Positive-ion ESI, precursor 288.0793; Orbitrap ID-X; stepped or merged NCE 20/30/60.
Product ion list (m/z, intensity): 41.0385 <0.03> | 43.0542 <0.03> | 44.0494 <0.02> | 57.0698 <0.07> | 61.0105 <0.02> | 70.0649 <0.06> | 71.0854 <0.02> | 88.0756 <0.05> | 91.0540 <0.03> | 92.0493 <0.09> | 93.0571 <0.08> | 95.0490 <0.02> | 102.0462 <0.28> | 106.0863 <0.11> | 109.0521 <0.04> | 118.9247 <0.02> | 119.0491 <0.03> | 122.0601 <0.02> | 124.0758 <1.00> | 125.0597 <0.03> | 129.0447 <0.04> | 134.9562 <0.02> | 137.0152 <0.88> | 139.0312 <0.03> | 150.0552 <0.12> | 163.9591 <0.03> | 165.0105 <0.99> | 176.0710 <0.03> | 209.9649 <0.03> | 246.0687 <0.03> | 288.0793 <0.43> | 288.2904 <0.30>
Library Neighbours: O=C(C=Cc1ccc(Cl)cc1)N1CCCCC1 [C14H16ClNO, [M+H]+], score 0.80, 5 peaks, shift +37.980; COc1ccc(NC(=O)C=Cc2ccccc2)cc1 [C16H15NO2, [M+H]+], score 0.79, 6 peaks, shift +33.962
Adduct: [M+H]+
Neutral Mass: 287.0713
Formula: C16H14ClNO2
Fragments: 165.0105 C9H6ClO+, 137.0152 C8H6Cl+, 124.0758 C7H10NO+
Diagnostic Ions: 91.0540 = benzyl/tropylium
Class: Cinnamic acids and derivatives / Cinnamic acid amides
Smiles: COc1cccc(NC(=O)C=Cc2ccc(Cl)cc2)c1
